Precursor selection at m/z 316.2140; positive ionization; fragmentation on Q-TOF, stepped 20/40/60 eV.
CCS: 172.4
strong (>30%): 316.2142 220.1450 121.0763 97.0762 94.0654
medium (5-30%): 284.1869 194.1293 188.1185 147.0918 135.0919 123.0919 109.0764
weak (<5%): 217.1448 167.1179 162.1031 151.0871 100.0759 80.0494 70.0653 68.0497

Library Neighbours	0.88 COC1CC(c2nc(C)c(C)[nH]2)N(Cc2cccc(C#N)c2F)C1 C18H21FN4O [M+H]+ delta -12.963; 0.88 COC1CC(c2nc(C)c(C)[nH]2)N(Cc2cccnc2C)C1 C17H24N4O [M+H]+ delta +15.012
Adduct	[M+H]+
Candidate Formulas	C9H27ClFN9 (+1.7 ppm), C17H25N5O (+2.6 ppm), C11H27F2N5O3 (-4.7 ppm); 10 CHNOPSFCl formulas within 10 ppm
Formula	C17H25N5O
Fragments	220.1450 C12H18N3O+, 188.1185 C11H14N3+, 121.0763 C7H9N2+, 97.0762 C5H9N2+, 94.0654 C6H8N+
Diagnostic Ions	70.0653 = pyrrolinium (proline/pyrrolidine immonium)
Smiles	CCc1ncc(CN2CC(OC)CC2c2nc(C)c(C)[nH]2)cn1
